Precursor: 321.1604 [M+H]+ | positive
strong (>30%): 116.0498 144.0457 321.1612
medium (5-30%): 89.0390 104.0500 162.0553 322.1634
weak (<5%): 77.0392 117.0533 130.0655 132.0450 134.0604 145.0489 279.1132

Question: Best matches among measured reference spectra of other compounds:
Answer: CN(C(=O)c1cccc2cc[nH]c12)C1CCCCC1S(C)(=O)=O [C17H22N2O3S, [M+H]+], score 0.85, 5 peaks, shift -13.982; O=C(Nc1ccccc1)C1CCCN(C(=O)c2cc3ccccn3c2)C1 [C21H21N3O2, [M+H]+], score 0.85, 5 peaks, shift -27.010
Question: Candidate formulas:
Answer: C12H22ClFN6O (+1.1 ppm), C20H20N2O2 (+2.0 ppm), C10H18F2N8O2 (+3.3 ppm), C14H22F2N2O4 (-5.1 ppm), C12H25ClN6S (-5.8 ppm); 34 CHNOPSFCl formulas within 10 ppm
Question: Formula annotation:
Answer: C20H20N2O2
Question: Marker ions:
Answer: 77.0392 = phenyl
Question: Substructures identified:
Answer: amide; methoxy; nitrile; benzene ring
Question: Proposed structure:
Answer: COc1cccc2c1CCCCN2C(=O)c1cccc(CC#N)c1
Question: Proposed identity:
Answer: 2-[3-(6-methoxy-2,3,4,5-tetrahydro-1H-1-benzazepine-1-carbonyl)phenyl]acetonitrile
Question: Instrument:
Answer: Bruker timsTOF Pro 2
Question: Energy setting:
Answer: stepped 20/40/60 eV
Question: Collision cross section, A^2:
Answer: 172.6
